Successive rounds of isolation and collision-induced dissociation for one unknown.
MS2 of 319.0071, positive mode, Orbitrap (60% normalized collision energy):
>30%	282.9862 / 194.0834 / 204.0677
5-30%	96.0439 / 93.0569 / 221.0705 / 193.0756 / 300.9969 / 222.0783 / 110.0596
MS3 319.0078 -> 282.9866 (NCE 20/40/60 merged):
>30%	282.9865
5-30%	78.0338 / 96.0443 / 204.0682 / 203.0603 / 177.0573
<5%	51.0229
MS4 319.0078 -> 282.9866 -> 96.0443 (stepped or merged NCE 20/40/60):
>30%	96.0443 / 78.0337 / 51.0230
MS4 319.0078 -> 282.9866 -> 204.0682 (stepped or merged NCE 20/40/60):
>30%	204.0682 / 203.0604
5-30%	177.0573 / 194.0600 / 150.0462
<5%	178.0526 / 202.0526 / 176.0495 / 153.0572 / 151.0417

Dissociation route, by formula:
C14H12BrN2O2+ -(H4O2)-> C14H8BrN2+ -(Br)-> C14H8N2+
Question: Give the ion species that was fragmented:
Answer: [M+H]+
Question: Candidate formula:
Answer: C14H11BrN2O2
Question: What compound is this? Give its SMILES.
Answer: O=C1Nc2ccc(Br)cc2C1(O)Cc1ccccn1
